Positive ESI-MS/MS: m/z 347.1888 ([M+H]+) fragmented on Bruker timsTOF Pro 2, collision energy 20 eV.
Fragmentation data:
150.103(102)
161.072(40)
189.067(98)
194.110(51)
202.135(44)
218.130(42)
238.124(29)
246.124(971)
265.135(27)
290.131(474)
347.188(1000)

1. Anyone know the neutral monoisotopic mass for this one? 346.1805
2. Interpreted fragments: 290.131 C15H17FN3O2+, 246.124 C13H16N3O2+, 194.110 C10H13FN3+, 189.067 C10H9N2O2+
3. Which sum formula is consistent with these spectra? C18H23FN4O2
4. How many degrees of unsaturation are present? 9
5. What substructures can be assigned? amide; lactam; imidazole
6. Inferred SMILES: Cn1ccnc1C1C(C(=O)N2CCC=C(F)C2)CCC(=O)N1C1CC1
